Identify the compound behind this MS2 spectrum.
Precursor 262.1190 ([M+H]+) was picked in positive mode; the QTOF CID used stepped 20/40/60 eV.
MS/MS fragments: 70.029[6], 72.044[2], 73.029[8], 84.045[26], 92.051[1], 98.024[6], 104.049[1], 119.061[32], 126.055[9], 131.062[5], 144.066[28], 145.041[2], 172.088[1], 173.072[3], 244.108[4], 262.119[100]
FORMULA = C13H15N3O3
SMILES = c12ccccc1n(CCC(=O)NCCC(=O)O)cn2
